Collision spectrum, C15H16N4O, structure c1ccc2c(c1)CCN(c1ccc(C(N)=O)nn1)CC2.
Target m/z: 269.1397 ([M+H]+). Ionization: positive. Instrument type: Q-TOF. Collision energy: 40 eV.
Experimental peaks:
91.054 [100]
116.062 [33]
129.070 [38]
131.086 [60]
151.062 [56]
181.087 [19]
269.141 [33]
Collision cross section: 160.3
